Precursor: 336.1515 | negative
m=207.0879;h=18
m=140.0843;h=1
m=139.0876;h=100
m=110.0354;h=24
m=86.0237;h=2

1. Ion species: [M-H]-
2. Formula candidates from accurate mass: C9H22F3N5O5 (+4.4 ppm), C15H23N5O2S (+4.5 ppm), C10H23F4N5OS (+8.4 ppm); 38 CHNOPSFCl formulas within 10 ppm
3. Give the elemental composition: C15H23N5O2S
4. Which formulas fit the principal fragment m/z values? 139.0876 C7H11N2O-; 110.0354 C4H4N3O-
5. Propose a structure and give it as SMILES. CCC(CC)c1nnc(NC(=O)N2CC(=O)N(CC3CC3)C2)s1
6. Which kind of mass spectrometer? Bruker timsTOF Pro 2
7. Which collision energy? 60 eV
8. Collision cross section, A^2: 201.8
